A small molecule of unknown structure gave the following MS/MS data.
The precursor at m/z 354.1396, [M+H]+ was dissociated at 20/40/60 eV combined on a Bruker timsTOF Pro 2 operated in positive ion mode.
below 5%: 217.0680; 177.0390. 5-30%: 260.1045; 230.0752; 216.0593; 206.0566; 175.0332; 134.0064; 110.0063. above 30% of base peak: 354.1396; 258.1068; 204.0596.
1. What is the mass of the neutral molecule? 353.1310
2. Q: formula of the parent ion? C18H20N5OS+
3. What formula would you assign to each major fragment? 258.1068 C14H16N3S+; 204.0596 C10H10N3S+; 175.0332 C9H7N2S+
4. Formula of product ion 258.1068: C14H16N3S+
5. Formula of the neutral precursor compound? C18H19N5OS
6. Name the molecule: 4-methyl-6-[4-(pyrazin-2-yloxy)piperidin-1-yl]-2-(thiophen-2-yl)pyrimidine
7. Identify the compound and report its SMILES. Cc1cc(N2CCC(Oc3cnccn3)CC2)nc(-c2cccs2)n1
